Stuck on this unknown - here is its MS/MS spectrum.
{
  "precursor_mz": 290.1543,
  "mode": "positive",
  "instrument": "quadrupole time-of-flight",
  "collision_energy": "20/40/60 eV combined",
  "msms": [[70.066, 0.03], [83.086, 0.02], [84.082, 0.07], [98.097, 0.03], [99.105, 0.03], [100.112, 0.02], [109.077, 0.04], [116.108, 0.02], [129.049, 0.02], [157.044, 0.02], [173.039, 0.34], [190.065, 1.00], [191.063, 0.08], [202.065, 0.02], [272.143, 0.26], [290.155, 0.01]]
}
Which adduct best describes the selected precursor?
[M+H]+
What's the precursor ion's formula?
C12H24N3O3S+
Which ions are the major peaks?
272.143 C12H22N3O2S+, 190.065 C6H12N3O2S+, 173.039 C6H9N2O2S+, 109.077 C6H9N2+, 99.105 C6H13N+, 98.097 C6H12N+, 84.082 C5H10N+
Can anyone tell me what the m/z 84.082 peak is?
C5H10N+
Candidate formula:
C12H23N3O3S
SMILES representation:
CCC(O)(CC)CNS(=O)(=O)c1c[nH]c(C(C)C)n1
